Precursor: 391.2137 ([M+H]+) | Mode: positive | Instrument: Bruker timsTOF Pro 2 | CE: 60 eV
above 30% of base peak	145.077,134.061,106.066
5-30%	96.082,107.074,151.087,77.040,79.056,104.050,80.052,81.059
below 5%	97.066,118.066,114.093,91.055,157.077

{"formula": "C23H26N4O2", "smiles": "c1ncc(C)cc1CC(=O)NC1CC(Cn2ccnc2-c2ccccc2)CC1O"}
